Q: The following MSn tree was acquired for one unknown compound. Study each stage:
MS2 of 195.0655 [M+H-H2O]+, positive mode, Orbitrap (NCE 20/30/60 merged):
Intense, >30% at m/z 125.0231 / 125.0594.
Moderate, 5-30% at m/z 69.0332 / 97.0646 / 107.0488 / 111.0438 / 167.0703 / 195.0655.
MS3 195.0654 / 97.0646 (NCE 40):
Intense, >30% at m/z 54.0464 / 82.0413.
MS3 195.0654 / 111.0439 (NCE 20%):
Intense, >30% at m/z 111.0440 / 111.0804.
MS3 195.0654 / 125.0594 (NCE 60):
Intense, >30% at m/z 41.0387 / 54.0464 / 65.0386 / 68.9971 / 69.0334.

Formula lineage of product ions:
C10H11O4+, minus C4H2O3 gives C6H9O+
C10H11O4+, minus C4H4O2 gives C6H7O2+
C10H11O4+, minus C3H2O2 gives C7H9O2+
1. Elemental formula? C10H12O5
2. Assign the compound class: Pyranones and derivatives
3. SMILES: COc1cc(C(C)CC(=O)O)oc(=O)c1
